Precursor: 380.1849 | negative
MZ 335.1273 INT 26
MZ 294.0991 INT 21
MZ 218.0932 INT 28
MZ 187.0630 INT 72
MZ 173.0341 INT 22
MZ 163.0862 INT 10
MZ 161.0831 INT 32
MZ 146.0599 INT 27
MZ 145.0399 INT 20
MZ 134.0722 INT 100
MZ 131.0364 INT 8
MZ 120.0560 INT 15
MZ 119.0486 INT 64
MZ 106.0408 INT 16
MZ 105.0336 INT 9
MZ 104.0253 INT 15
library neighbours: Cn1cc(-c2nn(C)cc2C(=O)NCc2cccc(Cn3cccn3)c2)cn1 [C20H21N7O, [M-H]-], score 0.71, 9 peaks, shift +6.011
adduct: [M-H]-
neutral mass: 381.1913
candidate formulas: C17H36NO2PS2 (-0.9 ppm), C19H23N7O2 (+2.2 ppm), C15H31N3O6S (-3.1 ppm), C15H29ClFN5O3 (-5.6 ppm), C10H26F3N7O5 (-6.8 ppm); 56 CHNOPSFCl formulas within 10 ppm
formula: C19H23N7O2
rdbe: 12
smiles: CN(C)C(=O)Nc1cccc(CNC(=O)c2cn(C)nc2-c2cnn(C)c2)c1
instrument: Bruker timsTOF Pro 2
collision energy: 40 eV
ccs: 195.3
